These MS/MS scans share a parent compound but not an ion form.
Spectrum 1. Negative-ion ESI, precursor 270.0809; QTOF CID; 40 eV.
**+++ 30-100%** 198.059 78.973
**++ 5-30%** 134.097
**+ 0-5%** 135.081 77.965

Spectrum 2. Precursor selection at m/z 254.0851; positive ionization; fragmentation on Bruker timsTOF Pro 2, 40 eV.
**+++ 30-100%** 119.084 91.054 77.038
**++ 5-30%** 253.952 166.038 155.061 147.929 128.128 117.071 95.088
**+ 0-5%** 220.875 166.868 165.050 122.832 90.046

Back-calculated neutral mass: 271.0882 from 270.0809 as [M-H]-, 271.0884 from 254.0851 as [M+H-H2O]+.
1. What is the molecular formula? C12H17NO4S
2. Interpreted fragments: from the [M+H-H2O]+ precursor, 119.084 C9H11+; 77.038 C6H5+
3. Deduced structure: Cc1cc(C)c(S(=O)(=O)NCCC(=O)O)c(C)c1
